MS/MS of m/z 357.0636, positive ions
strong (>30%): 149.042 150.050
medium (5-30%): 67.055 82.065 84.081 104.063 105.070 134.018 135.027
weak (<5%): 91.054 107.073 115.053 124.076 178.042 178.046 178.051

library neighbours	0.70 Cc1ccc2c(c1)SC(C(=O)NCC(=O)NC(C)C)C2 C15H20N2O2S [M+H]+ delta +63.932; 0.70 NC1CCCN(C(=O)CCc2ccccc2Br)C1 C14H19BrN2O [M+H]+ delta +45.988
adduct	[M+H]+
formula	C15H21BrN2OS
fragments	150.050 C9H10S+, 149.042 C9H9S+, 135.027 C8H7S+, 84.081 C5H10N+, 67.055 C5H7+
smiles	Cc1cc(SCC(=O)NCC(N)C2CC2)c(C)cc1Br
name	N-(2-amino-2-cyclopropylethyl)-2-[(4-bromo-2,5-dimethylphenyl)sulfanyl]acetamide
instrument	Bruker timsTOF Pro 2
collision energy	60 eV
ccs	170.1
